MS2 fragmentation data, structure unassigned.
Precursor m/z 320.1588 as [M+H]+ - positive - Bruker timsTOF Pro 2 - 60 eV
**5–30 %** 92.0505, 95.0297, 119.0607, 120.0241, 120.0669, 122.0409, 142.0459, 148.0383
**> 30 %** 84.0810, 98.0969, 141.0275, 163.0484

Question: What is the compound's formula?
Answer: C14H20F3N3O2
Question: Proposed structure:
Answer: C1CCCCN1C(=O)Cn1cc(CCCO)c(C(F)(F)F)n1
